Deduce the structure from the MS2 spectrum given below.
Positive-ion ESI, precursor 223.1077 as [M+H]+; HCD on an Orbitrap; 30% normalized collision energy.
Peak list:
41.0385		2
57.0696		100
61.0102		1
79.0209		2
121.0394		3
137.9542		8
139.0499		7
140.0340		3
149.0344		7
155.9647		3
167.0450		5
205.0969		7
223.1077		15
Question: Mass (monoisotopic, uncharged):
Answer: 222.1004
Question: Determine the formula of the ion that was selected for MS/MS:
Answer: C11H15N2O3+
Question: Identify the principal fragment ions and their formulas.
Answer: 205.0969 C11H13N2O2+; 167.0450 C7H7N2O3+; 149.0344 C7H5N2O2+; 139.0499 C6H7N2O2+; 121.0394 C6H5N2O+; 57.0696 C4H9+
Question: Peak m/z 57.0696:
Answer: C4H9+
Question: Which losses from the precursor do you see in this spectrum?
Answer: H2O (water) to 205.0969; C4H8 (butene) to 167.0450
Question: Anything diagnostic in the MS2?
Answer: 57.0696 = butyl cation
Question: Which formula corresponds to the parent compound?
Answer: C11H14N2O3
Question: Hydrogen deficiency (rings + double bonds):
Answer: 6
Question: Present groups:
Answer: carboxylic acid, amide, pyridine
Question: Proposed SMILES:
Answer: c1cc(C(=O)O)cnc1NC(=O)C(C)(C)C
